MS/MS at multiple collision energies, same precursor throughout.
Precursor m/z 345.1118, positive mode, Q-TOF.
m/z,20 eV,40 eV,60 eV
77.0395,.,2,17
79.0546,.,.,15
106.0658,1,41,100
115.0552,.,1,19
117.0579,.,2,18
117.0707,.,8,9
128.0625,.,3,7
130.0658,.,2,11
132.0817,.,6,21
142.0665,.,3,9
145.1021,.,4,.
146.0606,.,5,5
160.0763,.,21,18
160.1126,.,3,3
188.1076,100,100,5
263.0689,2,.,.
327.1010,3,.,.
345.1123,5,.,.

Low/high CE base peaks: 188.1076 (C12H14NO+) / 106.0658 (C7H8N+).
1. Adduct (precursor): [M+H]+
2. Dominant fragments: 188.1076 C12H14NO+; 160.0763 C10H10NO+; 132.0817 C9H10N+; 130.0658 C9H8N+; 117.0579 C8H7N+; 106.0658 C7H8N+; 79.0546 C6H7+; 77.0395 C6H5+
3. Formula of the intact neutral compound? C17H17ClN4O2
4. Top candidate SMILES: O=C(NCc1cccc(NC(=O)C2CCC2)c1)c1ncncc1Cl
